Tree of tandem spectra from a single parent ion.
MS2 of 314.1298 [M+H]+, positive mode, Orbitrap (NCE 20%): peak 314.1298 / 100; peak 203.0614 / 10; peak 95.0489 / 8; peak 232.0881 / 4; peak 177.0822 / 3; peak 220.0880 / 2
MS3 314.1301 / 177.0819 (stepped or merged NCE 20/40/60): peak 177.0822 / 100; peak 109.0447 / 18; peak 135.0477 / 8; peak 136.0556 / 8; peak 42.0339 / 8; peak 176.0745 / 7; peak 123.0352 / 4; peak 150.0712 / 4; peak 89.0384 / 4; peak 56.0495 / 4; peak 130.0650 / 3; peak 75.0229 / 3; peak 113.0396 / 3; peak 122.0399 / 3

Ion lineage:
C17H17FN3O2+, minus C7H7NO2 gives C10H10FN2+
Q: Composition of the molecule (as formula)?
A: C17H16FN3O2
Q: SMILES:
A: Cn1nc(-c2ccc(F)cc2)cc1C(=O)NCCc1ccoc1
